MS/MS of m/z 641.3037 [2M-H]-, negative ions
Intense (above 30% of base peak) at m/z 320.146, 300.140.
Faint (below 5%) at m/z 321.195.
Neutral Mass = 321.1552
Formula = C15H22F3NO3
Rdbe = 4
Instrument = Bruker timsTOF Pro 2
Collision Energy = 40 eV
Ccs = 264.6
